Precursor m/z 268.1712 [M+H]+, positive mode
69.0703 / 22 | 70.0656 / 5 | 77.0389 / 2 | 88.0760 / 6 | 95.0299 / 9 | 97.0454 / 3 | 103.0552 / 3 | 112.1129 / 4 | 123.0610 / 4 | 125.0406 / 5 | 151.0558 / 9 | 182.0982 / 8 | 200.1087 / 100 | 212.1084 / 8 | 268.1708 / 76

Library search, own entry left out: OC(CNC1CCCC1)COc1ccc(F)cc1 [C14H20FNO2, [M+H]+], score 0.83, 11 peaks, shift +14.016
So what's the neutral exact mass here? 267.1635
Which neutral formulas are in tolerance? C15H22FNO2 (+1.7 ppm), C18H21NO (+6.0 ppm), C10H25N3O3S (+8.5 ppm); 8 CHNOPSFCl formulas within 10 ppm
Which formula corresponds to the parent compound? C15H22FNO2
Any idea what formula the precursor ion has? C15H23FNO2+
Which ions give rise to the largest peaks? 200.1087 C10H15FNO2+, 151.0558 C9H8FO+, 69.0703 C5H9+
What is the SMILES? CC(C1CC1)N(C)CC(O)COc1ccc(F)cc1
Instrument: Bruker timsTOF Pro 2
CE: stepped 20/40/60 eV
CCS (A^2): 163.3
